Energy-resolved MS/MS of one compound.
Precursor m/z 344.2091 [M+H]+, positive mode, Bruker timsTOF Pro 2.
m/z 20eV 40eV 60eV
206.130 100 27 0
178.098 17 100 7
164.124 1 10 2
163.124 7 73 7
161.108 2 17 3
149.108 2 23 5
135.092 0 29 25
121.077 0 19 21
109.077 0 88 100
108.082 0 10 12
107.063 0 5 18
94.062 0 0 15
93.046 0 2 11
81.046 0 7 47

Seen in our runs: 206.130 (C11H16N3O+) tops the low-energy scan, 109.077 (C6H9N2+) tops the high-energy scan.
- Write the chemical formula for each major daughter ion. 206.130 C11H16N3O+, 178.098 C9H12N3O+, 163.124 C10H15N2+, 161.108 C10H13N2+, 149.108 C9H13N2+, 135.092 C8H11N2+, 121.077 C7H9N2+, 109.077 C6H9N2+
- Best-fit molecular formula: C18H25N5O2
- Canonical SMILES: CCn1cc(C2CCN(C(=O)Nc3c(C)noc3C3CC3)CC2)cn1
